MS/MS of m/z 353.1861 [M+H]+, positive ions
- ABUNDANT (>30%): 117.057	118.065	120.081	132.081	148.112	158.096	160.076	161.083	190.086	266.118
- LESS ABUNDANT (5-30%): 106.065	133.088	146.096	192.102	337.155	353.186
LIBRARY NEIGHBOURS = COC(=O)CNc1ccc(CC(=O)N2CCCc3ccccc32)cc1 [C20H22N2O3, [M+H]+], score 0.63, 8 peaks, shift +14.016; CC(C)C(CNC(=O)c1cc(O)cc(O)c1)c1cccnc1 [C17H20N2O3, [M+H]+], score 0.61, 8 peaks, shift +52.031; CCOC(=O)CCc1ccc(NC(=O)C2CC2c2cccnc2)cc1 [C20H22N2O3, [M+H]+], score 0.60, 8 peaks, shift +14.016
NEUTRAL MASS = 352.1787
FORMULA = C21H24N2O3
FRAGMENTS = 266.118 C17H16NO2+; 161.083 C10H11NO+; 158.096 C11H12N+
RDBE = 11
GROUPS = lactam, methoxy, tertiary amine, benzene ring, piperidine
SMILES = C123C4CCC15C=CCN2CCC4c1cc(OC)c(OC)cc1N3C(=O)C5
MAIN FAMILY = Apocynaceae
INSTRUMENT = Orbitrap ID-X
COLLISION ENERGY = 60% (normalized)
